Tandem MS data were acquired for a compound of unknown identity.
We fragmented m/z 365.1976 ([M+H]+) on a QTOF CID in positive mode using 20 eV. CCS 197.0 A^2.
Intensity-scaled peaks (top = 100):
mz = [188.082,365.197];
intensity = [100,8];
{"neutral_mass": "364.1899", "formula": "C21H24N4O2", "groups": "amide, benzene ring, pyrazole, pyrimidine", "smiles": "Cc1cc(C)n2nc(C)c(C(=O)NCCOc3ccc4c(c3)CCC4)c2n1", "name": "N-[2-(2,3-dihydro-1H-inden-5-yloxy)ethyl]-2,5,7-trimethylpyrazolo[1,5-a]pyrimidine-3-carboxamide"}
